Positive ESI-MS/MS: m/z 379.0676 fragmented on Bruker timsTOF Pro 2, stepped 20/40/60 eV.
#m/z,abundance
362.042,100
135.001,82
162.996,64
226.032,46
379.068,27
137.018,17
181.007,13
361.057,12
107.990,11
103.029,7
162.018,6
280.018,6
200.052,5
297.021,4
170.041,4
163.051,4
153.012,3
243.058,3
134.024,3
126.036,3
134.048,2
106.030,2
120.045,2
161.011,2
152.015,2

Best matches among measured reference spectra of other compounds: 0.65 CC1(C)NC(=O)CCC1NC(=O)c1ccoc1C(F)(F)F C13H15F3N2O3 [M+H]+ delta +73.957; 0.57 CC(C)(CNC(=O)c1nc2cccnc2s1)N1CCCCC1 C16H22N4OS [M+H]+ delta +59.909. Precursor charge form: [M+H]+. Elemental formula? C16H12F2N4O3S. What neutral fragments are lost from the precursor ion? H3N (ammonia) to 362.042; H2O (water) to 361.057. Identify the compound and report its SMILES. NC(=O)c1ccc(OCC(F)F)c(NC(=O)c2nc3cccnc3s2)c1.
